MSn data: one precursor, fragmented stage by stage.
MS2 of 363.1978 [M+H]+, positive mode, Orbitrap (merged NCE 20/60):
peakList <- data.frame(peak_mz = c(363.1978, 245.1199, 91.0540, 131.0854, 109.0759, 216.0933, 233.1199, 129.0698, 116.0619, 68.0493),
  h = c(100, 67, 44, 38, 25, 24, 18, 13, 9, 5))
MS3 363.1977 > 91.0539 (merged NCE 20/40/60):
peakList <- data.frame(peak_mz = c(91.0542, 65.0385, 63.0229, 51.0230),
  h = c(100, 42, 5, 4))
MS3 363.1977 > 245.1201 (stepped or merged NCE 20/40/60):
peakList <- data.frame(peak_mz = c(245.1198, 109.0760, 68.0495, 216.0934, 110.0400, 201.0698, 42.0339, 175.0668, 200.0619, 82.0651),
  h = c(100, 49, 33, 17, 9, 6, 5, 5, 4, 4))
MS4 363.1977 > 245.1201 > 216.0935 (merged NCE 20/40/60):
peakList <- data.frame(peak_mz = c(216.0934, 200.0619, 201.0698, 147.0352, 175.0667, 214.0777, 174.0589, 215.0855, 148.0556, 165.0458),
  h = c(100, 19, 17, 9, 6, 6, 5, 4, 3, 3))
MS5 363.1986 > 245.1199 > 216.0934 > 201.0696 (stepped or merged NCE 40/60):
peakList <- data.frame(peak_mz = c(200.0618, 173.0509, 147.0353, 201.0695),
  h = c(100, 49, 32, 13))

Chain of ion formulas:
C22H24FN4+ -(C15H17FN4)-> C7H7+
C22H24FN4+ -(C9H10)-> C13H14FN4+ -(CH3N)-> C12H11FN3+ -(CH3)-> C11H8FN3+
FORMULA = C22H23FN4
CLASS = Organoheterocyclic compounds / Tetrahydroisoquinolines
SMILES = Cc1nc(Nc2ccc(F)cc2)nc(N2CCc3ccccc3C2C)c1C
NAME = Revaprazan
